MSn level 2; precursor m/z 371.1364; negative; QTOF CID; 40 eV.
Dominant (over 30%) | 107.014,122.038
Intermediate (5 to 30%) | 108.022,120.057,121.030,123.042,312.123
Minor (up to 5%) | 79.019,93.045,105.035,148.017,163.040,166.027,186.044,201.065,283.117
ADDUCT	[M-H]-
FRAGMENTS	121.030 C7H5O2-, 120.057 C6H6N3-, 107.014 C6H3O2-
FORMULA	C18H20N4O5
SMILES	c1(N2CCN(C(=O)COc3ccc(C(=O)O)cc3OC)CC2)ncccn1
